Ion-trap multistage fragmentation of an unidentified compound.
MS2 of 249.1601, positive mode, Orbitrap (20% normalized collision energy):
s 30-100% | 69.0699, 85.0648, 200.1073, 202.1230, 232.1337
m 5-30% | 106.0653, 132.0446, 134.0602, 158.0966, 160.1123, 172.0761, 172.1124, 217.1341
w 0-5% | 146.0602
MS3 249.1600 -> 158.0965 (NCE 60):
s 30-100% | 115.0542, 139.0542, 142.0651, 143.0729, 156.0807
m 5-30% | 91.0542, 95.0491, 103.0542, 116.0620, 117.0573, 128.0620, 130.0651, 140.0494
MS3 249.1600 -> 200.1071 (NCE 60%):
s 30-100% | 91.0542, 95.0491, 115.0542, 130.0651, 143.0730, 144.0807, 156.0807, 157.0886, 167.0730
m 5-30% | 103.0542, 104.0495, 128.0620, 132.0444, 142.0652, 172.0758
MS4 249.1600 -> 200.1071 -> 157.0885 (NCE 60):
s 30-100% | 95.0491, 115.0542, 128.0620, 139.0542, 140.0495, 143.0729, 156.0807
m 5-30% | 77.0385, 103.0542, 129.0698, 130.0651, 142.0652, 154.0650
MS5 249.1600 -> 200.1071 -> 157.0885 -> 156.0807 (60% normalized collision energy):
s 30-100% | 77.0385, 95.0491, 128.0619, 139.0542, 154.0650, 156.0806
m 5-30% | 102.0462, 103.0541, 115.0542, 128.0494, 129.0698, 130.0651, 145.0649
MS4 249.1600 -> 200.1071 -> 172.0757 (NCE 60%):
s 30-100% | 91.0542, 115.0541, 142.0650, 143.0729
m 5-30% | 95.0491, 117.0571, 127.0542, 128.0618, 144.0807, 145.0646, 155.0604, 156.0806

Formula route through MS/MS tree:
C14H21N2O2+ -(C3H9NO2)-> C11H12N+
C14H21N2O2+ -(CH7NO)-> C13H14NO+ -(C2H3O)-> C11H11N+ -(H)-> C11H10N+
C14H21N2O2+ -(CH7NO)-> C13H14NO+ -(C2H4)-> C11H10NO+
Adduct	[M+H]+
Formula	C14H20N2O2
Smiles	COC1(CC(=O)Nc2cccc(CN)c2)CCC1
